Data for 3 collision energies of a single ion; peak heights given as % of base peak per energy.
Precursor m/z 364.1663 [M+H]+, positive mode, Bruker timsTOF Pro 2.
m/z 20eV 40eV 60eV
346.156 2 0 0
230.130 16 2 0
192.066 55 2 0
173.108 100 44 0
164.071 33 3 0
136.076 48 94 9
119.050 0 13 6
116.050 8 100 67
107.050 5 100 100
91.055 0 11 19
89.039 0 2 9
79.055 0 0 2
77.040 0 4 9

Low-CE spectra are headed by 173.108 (C11H13N2+); high-CE spectra are headed by 107.050 (C7H7O+).
Fragment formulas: 230.130 C13H16N3O+, 192.066 C10H10NO3+, 173.108 C11H13N2+, 164.071 C9H10NO2+, 136.076 C8H10NO+, 119.050 C8H7O+, 116.050 C8H6N+, 107.050 C7H7O+
Write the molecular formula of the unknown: C21H21N3O3
Structure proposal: N#Cc1ccc(CN(C(=O)CNC(=O)Cc2ccc(O)cc2)C2CC2)cc1
